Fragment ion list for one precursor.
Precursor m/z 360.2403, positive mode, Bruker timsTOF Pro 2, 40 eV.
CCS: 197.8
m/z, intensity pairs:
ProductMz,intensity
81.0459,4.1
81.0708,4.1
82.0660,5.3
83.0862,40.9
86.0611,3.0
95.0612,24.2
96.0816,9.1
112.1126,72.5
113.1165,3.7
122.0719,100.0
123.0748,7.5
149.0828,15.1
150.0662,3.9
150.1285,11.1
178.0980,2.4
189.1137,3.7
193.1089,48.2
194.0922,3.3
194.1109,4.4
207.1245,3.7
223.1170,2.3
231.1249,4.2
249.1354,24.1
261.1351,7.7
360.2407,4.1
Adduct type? [M+H]+
Formula: C19H29N5O2
What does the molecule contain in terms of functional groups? amide; tertiary amine; aniline nitrogen; morpholine; pyrimidine
Best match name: 4-[2-(cyclopentylmethyl)-5-oxa-2,8-diazaspiro[3.5]nonane-8-carbonyl]-N,6-dimethylpyrimidin-2-amine
What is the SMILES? CNc1nc(C)cc(C(=O)N2CCOC3(CN(CC4CCCC4)C3)C2)n1
